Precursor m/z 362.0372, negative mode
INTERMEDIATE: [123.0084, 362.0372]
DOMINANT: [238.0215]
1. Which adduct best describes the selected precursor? [M-H]-
2. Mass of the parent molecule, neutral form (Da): 363.0444
3. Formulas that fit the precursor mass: C16H14ClN3O3S (+0.1 ppm), C13H9N5O8 (-1.8 ppm), C11H9ClF3N7O2 (-3.7 ppm), C12H12F6NO3P (-3.9 ppm), C9H8F3N9O2S (-8.0 ppm); 138 CHNOPSFCl formulas within 10 ppm
4. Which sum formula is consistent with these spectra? C16H14ClN3O3S
5. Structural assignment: CCn1c(SCc2cc(=O)c(O)co2)nnc1-c1ccc(Cl)cc1
6. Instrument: Bruker timsTOF Pro 2
7. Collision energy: 20 eV
8. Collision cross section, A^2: 185.6
